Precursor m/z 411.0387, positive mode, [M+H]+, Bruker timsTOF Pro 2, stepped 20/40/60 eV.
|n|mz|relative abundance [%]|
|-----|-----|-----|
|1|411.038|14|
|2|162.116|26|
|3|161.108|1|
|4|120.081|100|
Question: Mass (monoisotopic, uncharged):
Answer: 410.0300
Question: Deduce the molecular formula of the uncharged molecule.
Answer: C17H19BrN2O3S
Question: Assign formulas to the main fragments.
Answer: 162.116 C10H14N2+; 120.081 C8H10N+
Question: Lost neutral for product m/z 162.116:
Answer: C7H6BrO3S
Question: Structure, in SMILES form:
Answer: COc1ccc(Br)cc1S(=O)(=O)N1CCN(c2ccccc2)CC1
